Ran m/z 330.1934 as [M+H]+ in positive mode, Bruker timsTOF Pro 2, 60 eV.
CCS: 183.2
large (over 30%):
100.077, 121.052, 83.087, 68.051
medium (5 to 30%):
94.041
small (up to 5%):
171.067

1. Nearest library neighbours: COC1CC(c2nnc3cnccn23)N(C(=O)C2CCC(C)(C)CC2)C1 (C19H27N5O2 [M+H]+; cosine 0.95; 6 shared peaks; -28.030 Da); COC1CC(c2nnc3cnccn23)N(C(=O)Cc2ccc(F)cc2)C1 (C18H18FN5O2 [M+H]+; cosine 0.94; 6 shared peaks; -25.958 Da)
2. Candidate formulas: C14H24FN5O3 (-0.6 ppm), C16H28ClN3O2 (-2.7 ppm), C17H23N5O2 (+2.9 ppm), C14H27ClF3N3 (+4.7 ppm), C22H23N3 (-9.3 ppm); 25 CHNOPSFCl formulas within 10 ppm
3. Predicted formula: C17H23N5O2
4. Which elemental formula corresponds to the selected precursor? C17H24N5O2+
5. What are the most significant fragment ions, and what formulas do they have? 121.052 C5H5N4+, 100.077 C5H10NO+, 83.087 C6H11+, 68.051 C4H6N+
6. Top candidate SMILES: COC1CC(c2nnc3cnccn23)N(C(=O)C2CCCCC2)C1
